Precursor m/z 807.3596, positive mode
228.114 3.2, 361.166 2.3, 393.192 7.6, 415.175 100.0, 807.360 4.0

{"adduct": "[2M+Na]+", "formula": "C22H24N4O3", "fragments": "415.175 C22H24N4NaO3+; 228.114 C13H14N3O+", "smiles": "COC(=O)Cc1ccccc1NC(=O)c1nc(C)n(-c2ccccc2C(C)C)n1", "name": "methyl 2-(2-{5-methyl-1-[2-(propan-2-yl)phenyl]-1H-1,2,4-triazole-3-amido}phenyl)acetate", "instrument": "Bruker timsTOF Pro 2", "collision_energy": "20/40/60 eV combined", "ccs": "287.0"}
